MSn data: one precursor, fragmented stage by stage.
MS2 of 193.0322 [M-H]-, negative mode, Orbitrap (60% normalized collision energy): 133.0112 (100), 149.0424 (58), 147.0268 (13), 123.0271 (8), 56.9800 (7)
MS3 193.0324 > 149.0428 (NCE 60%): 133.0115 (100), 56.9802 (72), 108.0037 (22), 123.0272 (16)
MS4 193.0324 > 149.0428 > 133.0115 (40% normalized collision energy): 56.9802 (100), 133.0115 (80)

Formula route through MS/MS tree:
C10H9O2S- -(CO2)-> C9H9S- -(CH4)-> C8H5S-
Molecular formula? C10H10O2S
Output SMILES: O=C(O)C1CCSc2ccccc21
Identify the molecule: Thiochroman-4-carboxylic Acid
